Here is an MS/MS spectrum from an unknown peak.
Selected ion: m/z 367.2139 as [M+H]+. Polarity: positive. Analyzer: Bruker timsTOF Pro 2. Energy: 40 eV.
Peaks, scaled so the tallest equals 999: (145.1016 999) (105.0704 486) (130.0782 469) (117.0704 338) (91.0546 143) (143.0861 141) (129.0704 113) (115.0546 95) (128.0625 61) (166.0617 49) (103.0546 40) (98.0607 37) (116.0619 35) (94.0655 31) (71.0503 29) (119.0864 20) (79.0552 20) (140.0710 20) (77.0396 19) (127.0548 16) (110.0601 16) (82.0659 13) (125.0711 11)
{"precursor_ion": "C21H27N4O2+", "diagnostic_ions": "91.0546 = benzyl/tropylium", "formula": "C21H26N4O2", "groups": "amide, benzene ring", "smiles": "Cc1ccccc1C1CC(N(C(=O)c2cn(C3CCOC3)nn2)C2CC2)C1", "name": "N-cyclopropyl-N-[3-(2-methylphenyl)cyclobutyl]-1-(oxolan-3-yl)-1H-1,2,3-triazole-4-carboxamide"}
